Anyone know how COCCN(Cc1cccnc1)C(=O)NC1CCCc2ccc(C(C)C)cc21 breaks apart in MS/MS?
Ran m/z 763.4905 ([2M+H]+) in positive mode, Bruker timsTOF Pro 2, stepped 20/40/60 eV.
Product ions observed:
- S > 30 %: 382.2498
- M 5–30 %: 167.1187, 173.1337, 210.1242
- W ≤ 5 %: 94.0646
